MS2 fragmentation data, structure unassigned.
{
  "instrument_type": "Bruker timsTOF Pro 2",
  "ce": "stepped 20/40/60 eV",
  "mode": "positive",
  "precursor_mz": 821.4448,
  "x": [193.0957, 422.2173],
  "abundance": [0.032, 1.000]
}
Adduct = [2M+Na]+
Neutral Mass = 399.2270
Precursor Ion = C42H58N10NaO6+
Fragments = 422.2173 C21H29N5NaO3+, 193.0957 C8H14N2NaO2+
Formula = C21H29N5O3
Rdbe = 10
Groups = amide; urea; benzene ring; piperidine
Smiles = CCC(C)NC(=O)CCNC(=O)N1CCC(c2nc(-c3ccccc3)no2)CC1
